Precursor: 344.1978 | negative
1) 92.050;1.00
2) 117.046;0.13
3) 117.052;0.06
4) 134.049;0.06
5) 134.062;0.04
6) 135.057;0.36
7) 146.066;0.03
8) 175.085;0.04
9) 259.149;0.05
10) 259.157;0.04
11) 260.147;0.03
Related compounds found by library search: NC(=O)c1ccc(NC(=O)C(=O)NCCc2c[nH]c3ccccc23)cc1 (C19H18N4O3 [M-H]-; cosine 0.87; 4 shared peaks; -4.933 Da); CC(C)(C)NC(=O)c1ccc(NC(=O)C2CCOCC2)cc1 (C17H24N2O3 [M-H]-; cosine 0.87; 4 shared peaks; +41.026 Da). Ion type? [M-H]-. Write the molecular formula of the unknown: C19H27N3O3. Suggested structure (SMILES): CC(C)NC(=O)Nc1cccc(C(=O)NC2(C)CCOC2C2CC2)c1. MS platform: Bruker timsTOF Pro 2. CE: 60 eV. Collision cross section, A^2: 193.3.
